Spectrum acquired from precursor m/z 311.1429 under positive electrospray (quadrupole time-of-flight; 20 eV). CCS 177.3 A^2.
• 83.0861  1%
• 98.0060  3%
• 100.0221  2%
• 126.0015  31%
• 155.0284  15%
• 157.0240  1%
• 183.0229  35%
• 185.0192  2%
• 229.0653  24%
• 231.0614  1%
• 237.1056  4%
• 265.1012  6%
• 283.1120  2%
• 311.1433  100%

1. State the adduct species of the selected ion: [M+H]+
2. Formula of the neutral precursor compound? C15H22N2O3S
3. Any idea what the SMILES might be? CCOC(=O)CN(C(=O)c1cnc(C)s1)C1CCCCC1
